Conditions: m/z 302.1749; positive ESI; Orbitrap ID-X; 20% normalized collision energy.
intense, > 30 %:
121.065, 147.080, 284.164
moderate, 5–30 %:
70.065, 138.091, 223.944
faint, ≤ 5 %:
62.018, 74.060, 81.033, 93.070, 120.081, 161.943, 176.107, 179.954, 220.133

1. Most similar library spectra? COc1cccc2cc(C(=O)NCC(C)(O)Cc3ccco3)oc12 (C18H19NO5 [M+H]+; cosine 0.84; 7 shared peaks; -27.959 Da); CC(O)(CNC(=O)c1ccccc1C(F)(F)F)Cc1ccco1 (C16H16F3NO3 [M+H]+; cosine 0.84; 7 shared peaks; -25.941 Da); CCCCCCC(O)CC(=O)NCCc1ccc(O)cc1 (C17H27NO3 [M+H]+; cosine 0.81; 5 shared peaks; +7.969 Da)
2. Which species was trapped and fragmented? [M+H]+
3. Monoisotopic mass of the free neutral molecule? 301.1678
4. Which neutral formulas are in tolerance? C18H23NO3 (-0.6 ppm), C8H21F2N7O3 (+0.8 ppm), C9H25FN5O3P (-0.9 ppm), C12H24N5O2P (+2.9 ppm); 12 CHNOPSFCl formulas within 5 ppm
5. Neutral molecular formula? C18H23NO3
6. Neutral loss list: H2O (water) to 284.164
7. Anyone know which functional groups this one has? amide, alcohol, benzene ring, furan
8. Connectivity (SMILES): CC(O)(CNC(=O)CCCc1ccccc1)Cc1ccco1
